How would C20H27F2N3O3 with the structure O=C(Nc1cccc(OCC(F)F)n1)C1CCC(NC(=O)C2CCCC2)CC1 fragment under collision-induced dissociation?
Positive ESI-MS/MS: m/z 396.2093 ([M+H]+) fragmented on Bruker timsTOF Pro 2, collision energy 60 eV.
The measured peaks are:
strong (>30%): 126.092 [C7H12NO+]
medium (5-30%): 69.070 [C5H9+] 81.070 [C6H9+] 83.085 [C6H11+] 93.045 [C5H5N2+] 110.048 [C5H6N2O+] 175.069 [C7H9F2N2O+] 282.142 [C14H18F2N3O+]
weak (<5%): 82.053 [C4H6N2+] 108.081 [C7H10N+] 158.042 [C7H6F2NO+] 216.113 [C12H14N3O+] 217.121
